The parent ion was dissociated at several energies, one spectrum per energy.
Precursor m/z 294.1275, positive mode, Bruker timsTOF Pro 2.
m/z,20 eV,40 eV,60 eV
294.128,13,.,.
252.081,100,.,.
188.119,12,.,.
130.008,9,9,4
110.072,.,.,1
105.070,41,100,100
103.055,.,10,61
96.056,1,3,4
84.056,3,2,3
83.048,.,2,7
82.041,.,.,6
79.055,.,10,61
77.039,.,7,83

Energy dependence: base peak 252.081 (C11H14N3O2S+) at low CE -> 105.070 (C8H9+) at high CE.
1. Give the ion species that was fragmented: [M+H]+
2. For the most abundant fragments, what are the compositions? 252.081 C11H14N3O2S+, 105.070 C8H9+, 103.055 C8H7+, 79.055 C6H7+, 77.039 C6H5+
3. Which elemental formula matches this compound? C14H19N3O2S
4. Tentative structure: CC(C)n1nccc1NS(=O)(=O)CCc1ccccc1
